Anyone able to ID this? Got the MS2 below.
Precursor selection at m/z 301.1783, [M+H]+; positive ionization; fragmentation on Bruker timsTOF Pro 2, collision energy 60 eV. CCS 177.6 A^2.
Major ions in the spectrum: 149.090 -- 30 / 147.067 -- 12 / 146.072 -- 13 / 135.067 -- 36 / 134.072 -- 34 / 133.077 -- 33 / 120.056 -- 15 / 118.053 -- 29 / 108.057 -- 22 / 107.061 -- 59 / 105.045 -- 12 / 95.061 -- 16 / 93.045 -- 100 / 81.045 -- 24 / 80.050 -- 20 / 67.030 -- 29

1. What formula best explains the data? C15H20N6O
2. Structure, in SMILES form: Cn1cc(C2CN(c3cc(NC4CC4)ncn3)CCO2)cn1
3. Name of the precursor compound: N-cyclopropyl-6-[2-(1-methyl-1H-pyrazol-4-yl)morpholin-4-yl]pyrimidin-4-amine
